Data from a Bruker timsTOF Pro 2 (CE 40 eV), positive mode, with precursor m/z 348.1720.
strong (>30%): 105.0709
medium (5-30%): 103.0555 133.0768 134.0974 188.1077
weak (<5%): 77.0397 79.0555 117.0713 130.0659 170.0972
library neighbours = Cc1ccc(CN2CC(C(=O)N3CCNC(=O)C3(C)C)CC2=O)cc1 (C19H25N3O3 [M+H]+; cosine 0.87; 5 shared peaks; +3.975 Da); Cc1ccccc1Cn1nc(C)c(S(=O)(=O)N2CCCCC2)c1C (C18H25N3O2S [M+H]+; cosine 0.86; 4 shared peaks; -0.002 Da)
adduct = [M+H]+
formula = C21H21N3O2
fragments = 188.1077 C12H14NO+, 134.0974 C9H12N+, 105.0709 C8H9+
smiles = Cc1ccc(-c2noc(C3CC(=O)N(CCc4ccccc4)C3)n2)cc1
name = 4-[3-(4-methylphenyl)-1,2,4-oxadiazol-5-yl]-1-(2-phenylethyl)pyrrolidin-2-one
